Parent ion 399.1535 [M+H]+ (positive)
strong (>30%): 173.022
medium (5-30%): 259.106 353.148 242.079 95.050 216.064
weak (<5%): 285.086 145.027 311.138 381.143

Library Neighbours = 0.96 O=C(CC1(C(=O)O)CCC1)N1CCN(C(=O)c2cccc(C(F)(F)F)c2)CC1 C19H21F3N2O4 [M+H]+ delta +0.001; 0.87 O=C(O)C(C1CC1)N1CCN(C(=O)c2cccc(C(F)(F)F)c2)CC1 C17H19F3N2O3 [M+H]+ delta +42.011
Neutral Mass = 398.1453
Formula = C19H21F3N2O4
Fragments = 353.148 C18H20F3N2O2+; 259.106 C12H14F3N2O+; 242.079 C12H11F3NO+; 173.022 C8H4F3O+; 95.050 C6H7O+
Neutral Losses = CH2O2 (formic acid (or H2O + CO)) to 353.148
Smiles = O=C(CC1(C(=O)O)CCC1)N1CCN(C(=O)c2ccc(C(F)(F)F)cc2)CC1
Instrument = Bruker timsTOF Pro 2
Collision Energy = 40 eV
Ccs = 195.8
